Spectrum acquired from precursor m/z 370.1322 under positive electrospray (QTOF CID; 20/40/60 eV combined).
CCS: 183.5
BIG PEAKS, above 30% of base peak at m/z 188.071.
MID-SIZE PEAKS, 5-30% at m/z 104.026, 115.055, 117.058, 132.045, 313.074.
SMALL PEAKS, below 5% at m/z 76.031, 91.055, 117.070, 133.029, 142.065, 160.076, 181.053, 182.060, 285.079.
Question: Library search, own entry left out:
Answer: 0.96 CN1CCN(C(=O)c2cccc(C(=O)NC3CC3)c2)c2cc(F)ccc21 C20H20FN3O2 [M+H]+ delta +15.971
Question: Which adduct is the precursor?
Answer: [M+H]+
Question: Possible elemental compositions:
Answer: C20H20ClN3O2 (+1.4 ppm), C10H17F6N5O3 (+3.7 ppm), C17H20FNO7 (+6.9 ppm), C10H23F3N3O6P (-7.4 ppm); 93 CHNOPSFCl formulas within 10 ppm
Question: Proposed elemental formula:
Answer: C20H20ClN3O2
Question: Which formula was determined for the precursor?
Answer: C20H21ClN3O2+
Question: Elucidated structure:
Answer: CN1CCN(C(=O)c2cccc(C(=O)NC3CC3)c2)c2cc(Cl)ccc21
